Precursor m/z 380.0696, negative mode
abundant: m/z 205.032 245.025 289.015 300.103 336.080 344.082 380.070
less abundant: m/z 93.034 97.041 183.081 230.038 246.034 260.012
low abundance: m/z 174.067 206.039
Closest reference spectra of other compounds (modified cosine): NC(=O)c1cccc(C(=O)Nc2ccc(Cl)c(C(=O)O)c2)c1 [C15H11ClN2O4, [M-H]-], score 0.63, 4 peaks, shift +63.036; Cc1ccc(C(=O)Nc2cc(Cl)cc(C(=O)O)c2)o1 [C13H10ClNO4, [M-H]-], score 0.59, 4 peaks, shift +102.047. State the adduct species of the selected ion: [M-H]-. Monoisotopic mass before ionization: 381.0768. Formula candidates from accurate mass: C21H16ClNO4 (+0.2 ppm), C10H23NO10S2 (+1.4 ppm), C22H12ClN5 (-3.3 ppm), C19H15N3O4S (-3.8 ppm), C15H25ClNO2PS2 (+4.2 ppm); 77 CHNOPSFCl formulas within 5 ppm. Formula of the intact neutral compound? C21H16ClNO4. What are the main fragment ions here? 336.080 C20H15ClNO2-; 300.103 C20H14NO2-; 289.015 C14H8ClNO4-. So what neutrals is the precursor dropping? CO2 (carbon dioxide) to 336.080. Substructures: carboxylic acid; amide; benzene ring; aryl chloride. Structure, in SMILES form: O=C(Nc1ccc(Cl)c(C(=O)O)c1)c1ccc(OCc2ccccc2)cc1. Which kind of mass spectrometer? Orbitrap ID-X. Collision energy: NCE 20%.
